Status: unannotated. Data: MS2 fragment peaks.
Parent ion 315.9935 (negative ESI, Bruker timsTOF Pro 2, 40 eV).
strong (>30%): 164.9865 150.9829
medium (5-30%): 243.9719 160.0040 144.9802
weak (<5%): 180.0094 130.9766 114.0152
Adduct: [M-H]-. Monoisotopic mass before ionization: 317.0003. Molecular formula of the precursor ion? C9H9F3NO4S2-. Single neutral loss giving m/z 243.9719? C3H4O2. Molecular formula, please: C9H10F3NO4S2. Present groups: carboxylic acid; sulfonamide; thiophene; trifluoromethyl. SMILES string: CN(CCC(=O)O)S(=O)(=O)c1ccc(C(F)(F)F)s1.
